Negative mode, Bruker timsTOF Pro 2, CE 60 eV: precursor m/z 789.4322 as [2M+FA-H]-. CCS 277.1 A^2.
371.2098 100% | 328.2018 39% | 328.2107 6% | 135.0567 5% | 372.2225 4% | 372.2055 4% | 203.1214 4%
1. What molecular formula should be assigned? C20H28N4O3
2. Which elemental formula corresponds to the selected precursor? C41H57N8O8-
3. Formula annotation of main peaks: 371.2098 C20H27N4O3-, 328.2018 C19H26N3O2-, 135.0567 C7H7N2O-
4. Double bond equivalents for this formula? 9
5. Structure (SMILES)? CC1CCCN(C(=O)C2CCN(C(=O)c3cccc(NC(N)=O)c3)CC2)C1
